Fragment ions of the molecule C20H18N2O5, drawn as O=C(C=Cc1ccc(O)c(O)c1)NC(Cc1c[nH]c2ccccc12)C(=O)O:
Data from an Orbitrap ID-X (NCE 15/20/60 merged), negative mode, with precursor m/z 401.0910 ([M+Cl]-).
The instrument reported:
tall, over 30%: 135.0444 [C8H7O2-]; 229.0609 [C12H9N2O3-]; 365.1136 [C20H17N2O5-]. medium, 5 to 30%: 100.0033 [C3H2NO3-]; 142.0654 [C10H8N-]; 161.0235 [C9H5O3-]; 186.0551 [C11H8NO2-]. short, up to 5%: 72.0085 [C2H2NO2-]; 116.0501 [C8H6N-]; 130.0655 [C9H8N-]; 133.0287 [C8H5O2-]; 203.0819 [C11H11N2O2-].
